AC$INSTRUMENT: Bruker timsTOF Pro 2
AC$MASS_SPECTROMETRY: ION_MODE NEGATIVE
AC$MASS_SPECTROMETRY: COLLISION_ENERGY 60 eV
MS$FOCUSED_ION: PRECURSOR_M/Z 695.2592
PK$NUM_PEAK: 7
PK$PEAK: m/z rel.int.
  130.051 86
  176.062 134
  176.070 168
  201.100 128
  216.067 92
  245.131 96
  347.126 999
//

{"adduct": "[2M-H]-", "formula": "C17H20N2O6", "fragments": "347.126 C17H19N2O6-; 245.131 C14H17N2O2-; 216.067 C12H10NO3-; 176.070 C10H10NO2-; 130.051 C5H8NO3-", "groups": "carboxylic acid, amide, lactam, benzene ring, morpholine", "smiles": "O=C(O)C1CN(C(=O)COc2cccc(N3CCCC3=O)c2)CCO1"}
